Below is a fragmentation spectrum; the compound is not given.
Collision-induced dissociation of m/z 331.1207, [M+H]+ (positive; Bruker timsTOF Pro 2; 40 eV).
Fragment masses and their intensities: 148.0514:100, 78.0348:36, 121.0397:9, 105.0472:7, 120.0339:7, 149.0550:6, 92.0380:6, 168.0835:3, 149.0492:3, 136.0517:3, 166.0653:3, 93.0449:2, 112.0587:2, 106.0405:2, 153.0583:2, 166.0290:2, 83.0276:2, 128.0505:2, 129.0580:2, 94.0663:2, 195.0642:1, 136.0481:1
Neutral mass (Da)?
330.1128
Formula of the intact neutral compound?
C16H15FN4O3
How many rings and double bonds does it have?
11
Groups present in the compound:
amide, benzene ring, pyridine, aryl fluoride
In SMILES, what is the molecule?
CCOc1cc(F)ccc1NC(=O)Cn1nc2ccccn2c1=O
